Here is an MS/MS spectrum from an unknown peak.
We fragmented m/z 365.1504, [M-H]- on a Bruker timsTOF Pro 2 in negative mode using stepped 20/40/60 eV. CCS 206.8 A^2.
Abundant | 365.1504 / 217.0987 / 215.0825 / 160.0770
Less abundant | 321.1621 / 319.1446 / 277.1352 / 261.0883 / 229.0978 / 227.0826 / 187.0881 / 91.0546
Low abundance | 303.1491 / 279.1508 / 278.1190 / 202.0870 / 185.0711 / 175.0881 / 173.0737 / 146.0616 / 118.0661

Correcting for [M-H]-, the parent compound comes out at 365.1504 + 1.0073 = 366.1577 Da.
Entry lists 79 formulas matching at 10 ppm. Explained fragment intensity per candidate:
C21H22N2O4 -0.8 ppm, 100%
C16H23ClN6O2 +1.6 ppm, 100%
C15H23N6O3P +2.1 ppm, 100%
C14H22N8O2S -2.6 ppm, 100%
Tie-break: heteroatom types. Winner C21H22N2O4 (-0.8 ppm, RDBE 12); runner-up C16H23ClN6O2 needs more element kinds.
Formulas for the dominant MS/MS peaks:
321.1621 C20H21N2O2-, loss of carbon dioxide (CO2)
319.1446 C20H19N2O2-, loss of formic acid (or H2O + CO) (CH2O2)
261.0883 C13H13N2O4-, loss of C8H8
229.0978 C13H13N2O2-, loss of C8H8O2
217.0987 C12H13N2O2-, loss of C9H8O2
215.0825 C12H11N2O2-, loss of C9H10O2
160.0770 C10H10NO-, loss of C11H11NO3
Substructure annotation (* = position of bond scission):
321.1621 *CN(CCc1ccccc1)C(=O)c1ccc2c(c1)CCN2C(C)=O
319.1446 *CN(CCc1ccccc1)C(=O)c1ccc2c(c1)CCN2C(C)=O
261.0883 *N(CC(=O)O)C(=O)c1ccc2c(c1)CCN2C(C)=O
160.0770 *c1ccc2c(c1)CCN2C(C)=O
Taken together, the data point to CC(=O)N1CCc2cc(C(=O)N(CCc3ccccc3)CC(=O)O)ccc21 (C21H22N2O4).
